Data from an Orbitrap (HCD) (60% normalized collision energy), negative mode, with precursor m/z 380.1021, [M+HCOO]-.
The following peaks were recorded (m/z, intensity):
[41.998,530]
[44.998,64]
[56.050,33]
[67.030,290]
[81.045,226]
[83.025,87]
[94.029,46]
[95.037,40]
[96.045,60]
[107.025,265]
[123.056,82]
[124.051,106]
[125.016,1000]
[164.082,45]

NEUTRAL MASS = 335.1037
DIAGNOSTIC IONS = 41.998 = cyanate
FORMULA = C16H18ClN3O3
GROUPS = carboxylic acid, amide, benzene ring, pyrazole, aryl chloride
SMILES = CC(C)(Cc1ccccc1Cl)NC(=O)Cn1ccc(C(=O)O)n1
